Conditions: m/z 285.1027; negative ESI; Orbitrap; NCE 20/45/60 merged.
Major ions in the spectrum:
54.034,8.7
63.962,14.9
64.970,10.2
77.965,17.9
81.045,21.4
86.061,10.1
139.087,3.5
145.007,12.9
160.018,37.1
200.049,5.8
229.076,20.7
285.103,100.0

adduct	[M-H]-
neutral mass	286.1100
formula	C11H18N4O3S
rdbe	5
groups	amide; sulfonamide; pyrrolidine; pyrazole
smiles	CCC(=O)N1CCC(NS(=O)(=O)c2ccnn2C)C1
